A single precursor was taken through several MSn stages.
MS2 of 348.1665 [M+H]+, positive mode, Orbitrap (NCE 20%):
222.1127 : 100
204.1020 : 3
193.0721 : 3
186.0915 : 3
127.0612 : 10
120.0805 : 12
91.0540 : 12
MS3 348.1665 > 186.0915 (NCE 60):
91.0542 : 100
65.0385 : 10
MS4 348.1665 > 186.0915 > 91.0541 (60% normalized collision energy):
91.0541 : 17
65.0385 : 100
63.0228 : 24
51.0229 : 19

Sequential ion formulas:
C16H22N5O4+ -(C4H10N4O3)-> C12H12NO+ -(C5H5NO)-> C7H7+
FORMULA	C16H21N5O4
SMILES	OC1C(O)C(CNCc2ccccc2)OC1n1cnc(C(N)=O)c1N
